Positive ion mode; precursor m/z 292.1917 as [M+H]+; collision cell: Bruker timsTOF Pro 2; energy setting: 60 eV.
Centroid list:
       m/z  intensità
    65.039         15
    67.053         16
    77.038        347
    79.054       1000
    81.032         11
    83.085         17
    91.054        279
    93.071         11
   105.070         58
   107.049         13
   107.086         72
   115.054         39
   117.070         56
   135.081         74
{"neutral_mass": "291.1834", "precursor_ion": "C17H26NO3+", "fragments": "135.081 C9H11O+; 107.086 C8H11+; 91.054 C7H7+; 79.054 C6H7+; 77.038 C6H5+", "formula": "C17H25NO3", "rdbe": "6", "groups": "ester, amide", "smiles": "O=C(CNC(=O)C1C2C3CCC(C3)C12)OC1CCCCC1", "name": "cyclohexyl 2-({tricyclo[3.2.1.0,2,4]octan-3-yl}formamido)acetate"}
